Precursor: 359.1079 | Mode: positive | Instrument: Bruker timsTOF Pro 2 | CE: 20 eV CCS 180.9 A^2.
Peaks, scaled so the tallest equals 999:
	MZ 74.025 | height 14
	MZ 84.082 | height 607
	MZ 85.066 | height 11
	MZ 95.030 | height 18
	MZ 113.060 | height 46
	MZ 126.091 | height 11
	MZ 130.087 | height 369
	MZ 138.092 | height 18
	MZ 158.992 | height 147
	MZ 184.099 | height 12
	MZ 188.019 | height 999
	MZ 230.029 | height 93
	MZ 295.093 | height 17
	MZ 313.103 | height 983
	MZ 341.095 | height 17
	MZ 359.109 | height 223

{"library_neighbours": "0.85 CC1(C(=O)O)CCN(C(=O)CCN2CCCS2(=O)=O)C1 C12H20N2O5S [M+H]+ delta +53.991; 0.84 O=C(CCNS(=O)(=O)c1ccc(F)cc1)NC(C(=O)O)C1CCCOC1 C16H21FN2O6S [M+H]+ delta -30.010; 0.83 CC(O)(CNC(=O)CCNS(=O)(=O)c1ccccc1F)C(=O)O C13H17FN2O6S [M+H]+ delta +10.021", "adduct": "[M+H]+", "candidate_formulas": "C17H23ClO4S (+0.2 ppm), C15H19FN2O5S (+2.1 ppm), C18H24ClFS2 (+4.0 ppm), C12H23O10P (-6.3 ppm), C14H27ClO4S2 (-9.2 ppm); 115 CHNOPSFCl formulas within 10 ppm", "formula": "C15H19FN2O5S", "neutral_losses": "CH2O2 (formic acid (or H2O + CO)) to 313.103", "rdbe": "7", "smiles": "O=C(CCNS(=O)(=O)c1ccc(F)cc1)NC(CC1CC1)C(=O)O"}
